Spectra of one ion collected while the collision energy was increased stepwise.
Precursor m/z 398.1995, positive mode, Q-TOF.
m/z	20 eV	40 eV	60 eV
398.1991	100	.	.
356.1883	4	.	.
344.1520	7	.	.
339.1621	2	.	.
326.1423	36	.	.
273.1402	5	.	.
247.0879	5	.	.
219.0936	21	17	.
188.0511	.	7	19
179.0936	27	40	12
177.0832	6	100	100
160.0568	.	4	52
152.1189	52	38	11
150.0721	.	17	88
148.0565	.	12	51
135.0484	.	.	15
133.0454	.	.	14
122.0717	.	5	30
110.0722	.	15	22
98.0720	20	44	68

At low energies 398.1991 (C21H25FN5O2+) dominates the spectrum; 177.0832 (C10H10FN2+) does so at high energies.
Adduct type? [M+H]+. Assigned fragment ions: 326.1423 C17H17FN5O+, 219.0936 C12H12FN2O+, 188.0511 C11H7FNO+, 177.0832 C10H10FN2+, 160.0568 C10H7FN+, 150.0721 C9H9FN+, 148.0565 C9H7FN+, 135.0484 C8H6FN+. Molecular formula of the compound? C21H24FN5O2. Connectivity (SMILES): CC(=O)NC(Cc1c[nH]c2cc(F)ccc12)C(=O)Nc1c(C)cnn1CC1CC1.
